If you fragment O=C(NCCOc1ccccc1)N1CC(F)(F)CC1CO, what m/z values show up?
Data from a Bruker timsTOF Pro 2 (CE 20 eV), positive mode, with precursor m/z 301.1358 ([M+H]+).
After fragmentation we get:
BIG PEAKS (> 30 %) at m/z 207.0947 [C8H13F2N2O2+],138.0733 [C5H10F2NO+].
MID-SIZE PEAKS (5–30 %) at m/z 301.1364 [C14H19F2N2O3+],120.0627 [C5H8F2N+].
SMALL PEAKS (≤ 5 %) at m/z 164.0720,164.0526 [C6H8F2NO2+].
